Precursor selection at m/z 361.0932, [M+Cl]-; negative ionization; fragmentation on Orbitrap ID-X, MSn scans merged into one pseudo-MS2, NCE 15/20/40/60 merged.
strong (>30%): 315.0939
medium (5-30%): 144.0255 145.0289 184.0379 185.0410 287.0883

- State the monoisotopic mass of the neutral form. 326.1242
- Possible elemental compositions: C16H17F3N2O2 (-1.3 ppm), C11H18ClF3N6 (+1.4 ppm), C7H19F4N6O2P (-1.6 ppm); 30 CHNOPSFCl formulas within 5 ppm
- What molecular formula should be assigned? C16H17F3N2O2
- Ring/double-bond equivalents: 8
- Structure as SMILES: Cn1cccc1C(O)CCNC(=O)c1cccc(C(F)(F)F)c1
